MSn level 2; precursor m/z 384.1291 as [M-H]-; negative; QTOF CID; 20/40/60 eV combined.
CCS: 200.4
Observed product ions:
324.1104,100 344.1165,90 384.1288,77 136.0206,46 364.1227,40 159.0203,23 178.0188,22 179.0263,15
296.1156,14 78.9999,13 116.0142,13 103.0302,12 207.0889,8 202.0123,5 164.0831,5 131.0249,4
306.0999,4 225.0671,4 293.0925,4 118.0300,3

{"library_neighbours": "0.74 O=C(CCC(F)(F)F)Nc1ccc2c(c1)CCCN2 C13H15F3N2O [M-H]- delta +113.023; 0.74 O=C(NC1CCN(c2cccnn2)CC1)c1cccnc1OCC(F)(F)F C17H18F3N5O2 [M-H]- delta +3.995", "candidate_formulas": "C16H18F3N5O3 (+0.5 ppm), C15H25F2NO6S (-1.8 ppm), C10H24Cl2F3N7O (-2.0 ppm), C14H18ClF2N9 (+5.7 ppm); 107 CHNOPSFCl formulas within 10 ppm", "formula": "C16H18F3N5O3", "smiles": "COCc1nc2n(n1)CC(NC(=O)c1cccnc1OCC(F)(F)F)CC2"}
